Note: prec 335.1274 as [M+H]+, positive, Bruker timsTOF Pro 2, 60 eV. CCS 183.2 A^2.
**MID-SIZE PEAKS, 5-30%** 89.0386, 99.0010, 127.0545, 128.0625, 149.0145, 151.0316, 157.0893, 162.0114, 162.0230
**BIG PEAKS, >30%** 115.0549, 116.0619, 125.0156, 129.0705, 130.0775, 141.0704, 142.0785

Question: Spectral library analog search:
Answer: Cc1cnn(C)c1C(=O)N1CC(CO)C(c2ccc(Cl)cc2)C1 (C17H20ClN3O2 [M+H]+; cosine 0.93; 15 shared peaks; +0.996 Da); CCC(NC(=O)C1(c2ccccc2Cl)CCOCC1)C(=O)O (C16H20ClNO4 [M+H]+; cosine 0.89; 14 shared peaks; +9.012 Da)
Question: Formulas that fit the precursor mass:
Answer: C16H19ClN4O2 (+1.4 ppm), C18H19FO5 (-4.6 ppm), C14H23FN2O2S2 (+4.9 ppm), C17H22N2OS2 (+8.3 ppm), C13H23ClN4O2S (-8.7 ppm); 74 CHNOPSFCl formulas within 10 ppm
Question: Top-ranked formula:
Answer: C16H19ClN4O2
Question: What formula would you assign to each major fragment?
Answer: 141.0704 C11H9+, 125.0156 C7H6Cl+, 115.0549 C9H7+
Question: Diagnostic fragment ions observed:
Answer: 125.0156 = chlorobenzyl
Question: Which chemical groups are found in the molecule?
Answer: amide; alcohol; benzene ring; pyrrolidine; aryl chloride
Question: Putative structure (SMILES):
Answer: O=C(CCn1ccnn1)N1CC(CO)C(c2ccc(Cl)cc2)C1
